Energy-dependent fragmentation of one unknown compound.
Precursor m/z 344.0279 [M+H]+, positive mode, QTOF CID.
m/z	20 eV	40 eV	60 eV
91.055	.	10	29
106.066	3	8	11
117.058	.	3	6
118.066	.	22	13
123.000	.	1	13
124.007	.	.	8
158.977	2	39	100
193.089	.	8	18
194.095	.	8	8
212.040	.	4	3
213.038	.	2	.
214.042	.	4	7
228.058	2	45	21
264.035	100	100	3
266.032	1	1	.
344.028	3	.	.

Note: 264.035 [C14H12Cl2N+] is the top peak at low CE, replaced by 158.977 [C7H5Cl2+] once the energy is high.
{"fragments": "264.035 C14H12Cl2N+, 228.058 C14H11ClN+, 193.089 C14H11N+, 158.977 C7H5Cl2+, 123.000 C7H4Cl+, 118.066 C8H8N+, 106.066 C7H8N+, 91.055 C7H7+", "formula": "C15H15Cl2NO2S", "smiles": "CS(=O)(=O)Cc1ccccc1NCc1cc(Cl)ccc1Cl"}
